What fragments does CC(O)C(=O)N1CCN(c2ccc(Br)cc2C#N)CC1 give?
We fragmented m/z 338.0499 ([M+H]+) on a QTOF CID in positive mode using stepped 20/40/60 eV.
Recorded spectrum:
Intense (30-100%):
143.069; 144.070; 266.029; 338.050
Moderate (5-30%):
117.058; 132.069; 152.063; 153.070; 158.084; 170.084; 171.091; 186.103; 217.032; 222.987; 249.001; 292.045
